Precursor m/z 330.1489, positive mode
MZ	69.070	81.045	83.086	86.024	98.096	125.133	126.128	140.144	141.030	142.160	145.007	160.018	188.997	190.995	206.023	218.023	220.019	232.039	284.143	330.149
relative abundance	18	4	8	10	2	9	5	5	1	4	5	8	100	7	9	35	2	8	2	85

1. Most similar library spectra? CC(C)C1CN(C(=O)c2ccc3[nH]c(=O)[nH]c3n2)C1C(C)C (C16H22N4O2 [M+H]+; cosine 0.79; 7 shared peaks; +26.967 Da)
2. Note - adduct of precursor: [M+H]+
3. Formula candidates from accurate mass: C14H29ClFNS2 (+0.7 ppm), C14H23N3O4S (+2.1 ppm), C11H22ClF2N5O2 (-4.2 ppm), C10H23N3O9 (-5.5 ppm), C12H26ClFN3O2P (-5.8 ppm); 47 CHNOPSFCl formulas within 10 ppm
4. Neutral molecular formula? C14H23N3O4S
5. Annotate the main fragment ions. 188.997 C5H5N2O4S+, 125.133 C9H17+, 69.070 C5H9+
6. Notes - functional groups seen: carboxylic acid; sulfonamide; piperidine; pyrazole
7. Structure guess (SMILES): O=S(=O)(c1cnn(CC(=O)O)c1)N1CC(C)(C)CCC1(C)C
8. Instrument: Bruker timsTOF Pro 2
9. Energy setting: stepped 20/40/60 eV
10. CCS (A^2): 169.5
